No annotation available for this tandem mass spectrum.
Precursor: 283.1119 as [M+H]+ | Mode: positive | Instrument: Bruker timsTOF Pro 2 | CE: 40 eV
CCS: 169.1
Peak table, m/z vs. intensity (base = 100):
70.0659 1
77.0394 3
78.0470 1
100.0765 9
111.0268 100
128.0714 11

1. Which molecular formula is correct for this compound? C13H18N2O3S
2. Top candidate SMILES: Cc1ccsc1CNC(=O)CN1CCCC1C(=O)O
